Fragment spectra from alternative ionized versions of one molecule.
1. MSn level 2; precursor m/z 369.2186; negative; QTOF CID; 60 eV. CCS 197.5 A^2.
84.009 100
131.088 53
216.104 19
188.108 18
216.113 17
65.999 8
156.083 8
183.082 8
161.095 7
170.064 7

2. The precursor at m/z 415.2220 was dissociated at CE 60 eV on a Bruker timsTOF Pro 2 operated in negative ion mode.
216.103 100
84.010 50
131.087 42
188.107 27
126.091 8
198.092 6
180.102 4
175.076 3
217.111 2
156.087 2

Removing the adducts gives 370.2259 from 369.2186 as [M-H]-; 370.2238 from 415.2220 as [M+HCOO]-.
FORMULA: C22H30N2O3
FRAGMENTS: from the [M-H]- precursor, 216.104 C13H14NO2-, 188.108 C12H14NO-, 131.088 C10H11-, 84.009 C3H2NO2-, 65.999 C3NO-
SMILES: O=C(CCC1CCC1)NC1CN(C(=O)c2cccc3c2CCCC3)CC1O
